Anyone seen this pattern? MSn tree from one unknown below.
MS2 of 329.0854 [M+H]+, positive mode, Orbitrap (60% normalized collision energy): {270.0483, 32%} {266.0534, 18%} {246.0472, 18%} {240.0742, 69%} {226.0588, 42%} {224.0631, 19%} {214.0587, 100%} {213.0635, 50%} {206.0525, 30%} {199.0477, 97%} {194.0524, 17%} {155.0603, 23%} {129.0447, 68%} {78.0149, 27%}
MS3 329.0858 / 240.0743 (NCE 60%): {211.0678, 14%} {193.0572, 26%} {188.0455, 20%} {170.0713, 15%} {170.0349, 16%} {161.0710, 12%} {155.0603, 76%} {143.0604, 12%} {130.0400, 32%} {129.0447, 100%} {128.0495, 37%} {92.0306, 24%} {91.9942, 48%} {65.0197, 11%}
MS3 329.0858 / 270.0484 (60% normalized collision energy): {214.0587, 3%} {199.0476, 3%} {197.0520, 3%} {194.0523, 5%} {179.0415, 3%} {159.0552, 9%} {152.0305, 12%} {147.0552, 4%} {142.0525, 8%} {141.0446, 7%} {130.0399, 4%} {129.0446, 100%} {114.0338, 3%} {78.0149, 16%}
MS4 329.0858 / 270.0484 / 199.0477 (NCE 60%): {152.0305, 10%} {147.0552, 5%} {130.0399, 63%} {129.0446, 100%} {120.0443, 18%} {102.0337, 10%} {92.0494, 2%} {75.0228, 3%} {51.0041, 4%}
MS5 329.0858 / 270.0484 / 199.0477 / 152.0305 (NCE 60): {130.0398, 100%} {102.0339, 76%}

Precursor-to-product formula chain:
C13H12F3N4O3+, minus C2H3NO3 gives C11H9F3N3+
C13H12F3N4O3+, minus C2H5NO gives C11H7F3N3O2+, minus C2HNO2 gives C9H6F3N2+, minus CH2FN gives C8H4F2N+
Question: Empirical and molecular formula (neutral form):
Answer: C13H11F3N4O3
Question: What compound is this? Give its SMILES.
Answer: NC(=O)CC(Nc1nc(C(F)(F)F)nc2ccccc12)C(=O)O
